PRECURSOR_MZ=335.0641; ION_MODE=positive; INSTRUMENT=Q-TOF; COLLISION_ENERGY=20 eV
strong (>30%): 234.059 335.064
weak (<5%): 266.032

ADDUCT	[M+H]+
CANDIDATE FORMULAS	C8H20Cl2N6S2 (+0.1 ppm), C7H11F4N6O3P (+0.6 ppm), C14H14N4O2S2 (+3.0 ppm), C10H20ClFN2O3S2 (-5.9 ppm); 113 CHNOPSFCl formulas within 10 ppm
FORMULA	C14H14N4O2S2
FRAGMENTS	266.032 C12H12NO2S2+, 234.059 C12H12NO2S+
SMILES	n1nc[nH]c1SCc1csc(-c2cccc(OC)c2OC)n1
